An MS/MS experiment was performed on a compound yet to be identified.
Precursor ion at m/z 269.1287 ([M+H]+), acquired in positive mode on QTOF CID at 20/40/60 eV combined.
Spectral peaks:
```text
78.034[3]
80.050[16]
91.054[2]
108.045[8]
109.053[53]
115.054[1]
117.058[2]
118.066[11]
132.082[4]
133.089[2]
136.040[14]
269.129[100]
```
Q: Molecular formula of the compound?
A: C16H16N2O2
Q: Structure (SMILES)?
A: CC1Cc2ccccc2N1C(=O)c1ccn(C)c(=O)c1
